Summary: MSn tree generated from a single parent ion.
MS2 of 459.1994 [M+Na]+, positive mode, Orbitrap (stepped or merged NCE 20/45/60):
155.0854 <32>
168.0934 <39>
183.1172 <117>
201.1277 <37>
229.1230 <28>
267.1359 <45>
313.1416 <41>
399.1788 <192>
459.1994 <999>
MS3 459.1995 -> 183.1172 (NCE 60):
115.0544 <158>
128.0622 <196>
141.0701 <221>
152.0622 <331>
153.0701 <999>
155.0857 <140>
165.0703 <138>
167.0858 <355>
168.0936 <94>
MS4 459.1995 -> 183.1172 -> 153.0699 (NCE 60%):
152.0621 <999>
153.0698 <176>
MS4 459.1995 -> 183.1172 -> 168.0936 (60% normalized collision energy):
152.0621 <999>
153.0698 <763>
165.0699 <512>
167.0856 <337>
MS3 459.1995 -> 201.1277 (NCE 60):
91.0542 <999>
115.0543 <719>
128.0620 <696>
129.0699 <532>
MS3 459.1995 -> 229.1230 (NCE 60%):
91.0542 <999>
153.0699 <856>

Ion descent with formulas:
C23H32NaO8+ -(C8H15NaO6)-> C15H17O2+
{"formula": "C23H32O8", "np_class": "Terpenoids > Sesquiterpenoids", "smiles": "C=C1C(=O)OC2CC(COC(=O)C(C)C)=C(C(C)CCCOC(C)=O)C(OC(C)=O)C12"}
